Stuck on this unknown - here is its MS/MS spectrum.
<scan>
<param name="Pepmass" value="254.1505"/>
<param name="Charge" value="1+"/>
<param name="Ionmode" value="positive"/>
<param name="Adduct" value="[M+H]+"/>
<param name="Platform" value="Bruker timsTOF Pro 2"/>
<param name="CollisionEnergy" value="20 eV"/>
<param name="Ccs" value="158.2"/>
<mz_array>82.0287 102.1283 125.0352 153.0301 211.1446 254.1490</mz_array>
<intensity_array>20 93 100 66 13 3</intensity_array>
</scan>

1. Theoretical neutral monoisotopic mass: 253.1426
2. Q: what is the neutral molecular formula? C12H19N3O3
3. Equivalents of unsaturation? 5
4. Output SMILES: O=c1[nH]c(=O)ccn1CC(=O)N(CCC)CCC
